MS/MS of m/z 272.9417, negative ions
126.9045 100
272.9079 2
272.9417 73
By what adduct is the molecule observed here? [M-H]-
Give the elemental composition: C9H7IO2
Peak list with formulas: 126.9045 I-
Functional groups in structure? carboxylic acid
Any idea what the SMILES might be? O=C(O)C12C3C4C1C1C2C3C41I
Molecule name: 4-iodocubane-1-carboxylic acid
Which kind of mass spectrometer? Orbitrap ID-X
CE: NCE 20%
